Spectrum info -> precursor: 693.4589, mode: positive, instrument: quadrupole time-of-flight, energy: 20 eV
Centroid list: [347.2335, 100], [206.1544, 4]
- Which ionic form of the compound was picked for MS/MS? [2M+H]+
- Uncharged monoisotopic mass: 346.2256
- Give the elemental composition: C20H30N2O3
- Putative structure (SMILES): c1(OC)ccc(C2CCCCCN2C(=O)CNC(=O)C(C)(C)C)cc1
